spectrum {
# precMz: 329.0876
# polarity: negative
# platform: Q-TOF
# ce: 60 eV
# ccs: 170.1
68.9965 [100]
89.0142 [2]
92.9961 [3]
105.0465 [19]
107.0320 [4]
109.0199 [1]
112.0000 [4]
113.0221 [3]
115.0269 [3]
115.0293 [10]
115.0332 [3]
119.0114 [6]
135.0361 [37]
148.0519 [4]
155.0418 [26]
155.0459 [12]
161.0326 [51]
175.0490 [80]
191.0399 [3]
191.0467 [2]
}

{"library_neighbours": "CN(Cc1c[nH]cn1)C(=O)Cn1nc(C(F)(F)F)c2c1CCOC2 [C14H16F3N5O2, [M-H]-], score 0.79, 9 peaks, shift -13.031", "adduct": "[M-H]-", "formula": "C13H13F3N4O3", "fragments": "175.0490 C7H6F3N2-; 161.0326 C6H4F3N2-; 155.0418 C7H5F2N2-; 115.0293 C7H3N2-; 68.9965 CF3-", "smiles": "O=C(Cn1nc(C(F)(F)F)c2c1CCOC2)NCc1cocn1"}
